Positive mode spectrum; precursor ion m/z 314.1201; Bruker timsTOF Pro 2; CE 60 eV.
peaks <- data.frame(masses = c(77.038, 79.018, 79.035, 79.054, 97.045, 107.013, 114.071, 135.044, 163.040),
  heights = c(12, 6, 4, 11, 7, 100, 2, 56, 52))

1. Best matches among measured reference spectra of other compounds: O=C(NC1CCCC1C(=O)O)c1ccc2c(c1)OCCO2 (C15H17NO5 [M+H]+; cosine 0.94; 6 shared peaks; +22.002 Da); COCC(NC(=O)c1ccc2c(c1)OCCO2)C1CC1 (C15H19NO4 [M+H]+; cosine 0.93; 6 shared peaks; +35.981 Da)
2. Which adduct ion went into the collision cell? [M+H]+
3. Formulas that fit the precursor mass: C10H23N3O4S2 (-0.6 ppm), C15H17F2NO4 (+0.8 ppm), C11H24NO5PS (+4.9 ppm), C13H16F5NO2 (+8.6 ppm), C12H21F2NO4S (-9.9 ppm); 41 CHNOPSFCl formulas within 10 ppm
4. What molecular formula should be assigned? C15H17F2NO4
5. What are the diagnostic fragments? 77.038 = phenyl
6. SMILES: O=C(c1ccc2c(c1)OCCO2)N1CCC(O)(C(F)F)CC1
